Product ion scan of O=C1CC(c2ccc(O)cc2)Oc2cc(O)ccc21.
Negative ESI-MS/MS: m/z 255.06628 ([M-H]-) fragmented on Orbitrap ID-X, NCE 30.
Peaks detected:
abundant (>30%) at m/z 119.05000 [C8H7O-], 135.00865 [C7H3O3-].
less abundant (5-30%) at m/z 153.01927, 91.01862 [C6H3O-], 255.06627 [C15H11O4-].
